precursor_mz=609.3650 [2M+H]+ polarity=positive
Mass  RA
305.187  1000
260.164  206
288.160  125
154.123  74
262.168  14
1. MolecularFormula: C17H24N2O3
2. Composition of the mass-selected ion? C34H49N4O6+
3. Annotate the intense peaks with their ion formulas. 305.187 C17H25N2O3+, 288.160 C17H22NO3+, 260.164 C16H22NO2+, 154.123 C9H16NO+
4. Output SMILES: CC1CCCN(C(=O)COc2ccc(CC(N)=O)cc2)CC1
5. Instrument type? Bruker timsTOF Pro 2
6. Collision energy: 40 eV
7. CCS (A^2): 251.2
